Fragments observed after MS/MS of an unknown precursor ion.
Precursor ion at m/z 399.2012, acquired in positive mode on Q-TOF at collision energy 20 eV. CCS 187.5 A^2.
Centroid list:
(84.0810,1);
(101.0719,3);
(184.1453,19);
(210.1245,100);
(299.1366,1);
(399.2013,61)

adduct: [M+H]+
formula: C19H25F3N4O2
smiles: O=C(NCc1ccccc1CC(F)(F)F)N1CCC(N2CCCNC2=O)CC1
name: 4-(2-oxo-1,3-diazinan-1-yl)-N-{[2-(2,2,2-trifluoroethyl)phenyl]methyl}piperidine-1-carboxamide
